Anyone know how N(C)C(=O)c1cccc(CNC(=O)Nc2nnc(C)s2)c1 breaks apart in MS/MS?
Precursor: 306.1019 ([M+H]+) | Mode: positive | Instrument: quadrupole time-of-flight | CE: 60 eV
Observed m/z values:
S >30%: 75.001	116.028 [C3H6N3S+]	89.039 [C7H5+]	91.054 [C7H7+] | M 5-30%: 99.001 [C3H3N2S+]	119.050 [C8H7O+]	77.039 [C6H5+]	74.006	120.081 [C8H10N+]	148.075 [C9H10NO+]
CCS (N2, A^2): 164.8
